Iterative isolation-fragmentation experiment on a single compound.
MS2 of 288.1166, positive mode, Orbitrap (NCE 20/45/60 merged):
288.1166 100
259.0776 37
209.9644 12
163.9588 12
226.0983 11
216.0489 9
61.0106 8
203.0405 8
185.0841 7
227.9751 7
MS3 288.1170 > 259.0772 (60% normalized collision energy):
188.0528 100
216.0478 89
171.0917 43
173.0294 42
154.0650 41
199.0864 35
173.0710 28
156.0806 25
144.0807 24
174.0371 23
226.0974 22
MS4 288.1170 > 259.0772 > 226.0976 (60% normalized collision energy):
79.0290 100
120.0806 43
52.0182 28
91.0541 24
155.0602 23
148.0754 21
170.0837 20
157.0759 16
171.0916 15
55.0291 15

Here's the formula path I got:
C15H18N3OS+ -(C2H5)-> C13H13N3OS+ -(HS)-> C13H12N3O+
adduct	[M+H]+
formula	C15H17N3OS
smiles	CCNc1nc(-c2ccc3c(c2)CC(=O)N3C)c(C)s1
